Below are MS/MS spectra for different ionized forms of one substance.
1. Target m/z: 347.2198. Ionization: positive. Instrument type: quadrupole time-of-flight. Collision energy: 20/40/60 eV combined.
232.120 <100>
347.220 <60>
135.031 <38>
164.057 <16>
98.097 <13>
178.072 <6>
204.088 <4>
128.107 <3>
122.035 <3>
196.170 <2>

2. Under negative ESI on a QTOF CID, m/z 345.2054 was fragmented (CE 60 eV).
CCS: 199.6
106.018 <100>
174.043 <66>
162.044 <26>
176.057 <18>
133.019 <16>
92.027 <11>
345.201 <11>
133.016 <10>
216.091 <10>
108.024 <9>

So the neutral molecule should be 346.2125 from 347.2198 as [M+H]+; 346.2127 from 345.2054 as [M-H]-.
{"formula": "C17H26N6O2", "fragments": "from the [M-H]- precursor, 216.091 C10H10N5O-; 176.057 C7H6N5O-; 174.043 C7H4N5O-; 162.044 C6H4N5O-; 133.016 C5HN4O-", "smiles": "CC1CN(CC2CCN(c3nc(=O)c4cn[nH]c4[nH]3)CC2)CC(C)O1"}
